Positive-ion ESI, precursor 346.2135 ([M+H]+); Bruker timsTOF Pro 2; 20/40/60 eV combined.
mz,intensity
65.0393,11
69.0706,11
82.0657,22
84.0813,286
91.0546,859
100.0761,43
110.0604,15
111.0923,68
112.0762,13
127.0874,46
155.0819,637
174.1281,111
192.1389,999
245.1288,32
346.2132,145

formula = C19H27N3O3
smiles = O=C1NCCCCC1NC(=O)N1CCC(OCc2ccccc2)CC1
